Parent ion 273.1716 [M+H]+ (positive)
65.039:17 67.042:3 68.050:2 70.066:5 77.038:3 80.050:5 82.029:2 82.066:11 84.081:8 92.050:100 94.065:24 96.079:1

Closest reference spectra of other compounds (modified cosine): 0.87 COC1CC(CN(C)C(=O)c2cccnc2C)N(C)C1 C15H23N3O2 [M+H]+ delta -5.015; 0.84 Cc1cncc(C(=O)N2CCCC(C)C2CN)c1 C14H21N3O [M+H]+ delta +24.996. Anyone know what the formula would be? C15H20N4O. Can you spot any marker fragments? 70.066 = pyrrolinium (proline/pyrrolidine immonium). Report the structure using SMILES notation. c1ncccc1CN(Cc1ccon1)CC1CCNC1. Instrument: Bruker timsTOF Pro 2. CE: 60 eV. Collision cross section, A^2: 161.8.
